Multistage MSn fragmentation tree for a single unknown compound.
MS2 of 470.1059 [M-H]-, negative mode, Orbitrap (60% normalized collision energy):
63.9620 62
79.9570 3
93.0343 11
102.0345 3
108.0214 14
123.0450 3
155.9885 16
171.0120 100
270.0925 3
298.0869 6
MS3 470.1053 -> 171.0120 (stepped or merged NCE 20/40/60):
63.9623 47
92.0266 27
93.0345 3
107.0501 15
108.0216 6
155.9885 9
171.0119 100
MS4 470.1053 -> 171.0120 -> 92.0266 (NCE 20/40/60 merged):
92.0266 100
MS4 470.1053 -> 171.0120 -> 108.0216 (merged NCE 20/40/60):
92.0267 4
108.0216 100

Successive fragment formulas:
C27H20NO5S- -(C20H13NO2)-> C7H7O3S- -(CH3O2S)-> C6H4O-
1. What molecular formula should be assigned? C27H21NO5S
2. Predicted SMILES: COc1ccc(S(=O)(=O)Nc2cc(-c3c(O)ccc4ccccc34)c(O)c3ccccc23)cc1
